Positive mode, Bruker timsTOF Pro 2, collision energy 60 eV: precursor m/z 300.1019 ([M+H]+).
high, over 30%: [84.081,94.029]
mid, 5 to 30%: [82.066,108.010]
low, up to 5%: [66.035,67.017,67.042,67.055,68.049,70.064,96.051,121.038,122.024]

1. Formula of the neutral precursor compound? C12H17N3O4S
2. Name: 3-hydroxy-N-(1-methanesulfonylpiperidin-4-yl)pyridine-2-carboxamide
3. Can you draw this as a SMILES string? CS(=O)(=O)N1CCC(NC(=O)c2ncccc2O)CC1
